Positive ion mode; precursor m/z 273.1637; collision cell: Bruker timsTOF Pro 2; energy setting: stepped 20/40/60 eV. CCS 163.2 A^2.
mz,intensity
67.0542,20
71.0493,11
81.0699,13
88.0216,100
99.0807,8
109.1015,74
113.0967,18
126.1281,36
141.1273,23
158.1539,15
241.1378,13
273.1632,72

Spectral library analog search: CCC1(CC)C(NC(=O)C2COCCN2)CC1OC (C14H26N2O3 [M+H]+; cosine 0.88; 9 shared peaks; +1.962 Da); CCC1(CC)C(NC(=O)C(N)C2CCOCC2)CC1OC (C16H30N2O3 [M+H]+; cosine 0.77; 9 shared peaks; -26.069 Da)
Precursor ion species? [M+H]+
Which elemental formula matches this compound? C13H24N2O2S
Annotate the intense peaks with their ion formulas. 141.1273 C9H17O+, 126.1281 C8H16N+, 109.1015 C8H13+, 88.0216 C3H6NS+, 67.0542 C5H7+
Functional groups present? amide; methoxy; secondary amine; thioether
In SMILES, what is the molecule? N(C(=O)C1CSCN1)C1CC(OC)C1(CC)CC
